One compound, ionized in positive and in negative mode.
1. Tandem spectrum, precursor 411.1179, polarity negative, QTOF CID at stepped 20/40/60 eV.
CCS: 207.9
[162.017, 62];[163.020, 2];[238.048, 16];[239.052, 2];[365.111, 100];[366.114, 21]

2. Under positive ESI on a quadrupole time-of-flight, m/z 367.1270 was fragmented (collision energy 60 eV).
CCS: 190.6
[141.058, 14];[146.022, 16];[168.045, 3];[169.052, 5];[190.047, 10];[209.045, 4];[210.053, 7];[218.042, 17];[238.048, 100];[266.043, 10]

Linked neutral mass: 366.1197 from 411.1179 as [M+HCOO]-, 366.1197 from 367.1270 as [M+H]+
Formula	C18H17F3N2O3
Fragments	from the [M+HCOO]- precursor, 365.111 C18H16F3N2O3-; 162.017 C6H3F3NO-
Smiles	O=C(NC1CCOCC1)c1ccc(Oc2ccc(C(F)(F)F)cn2)cc1
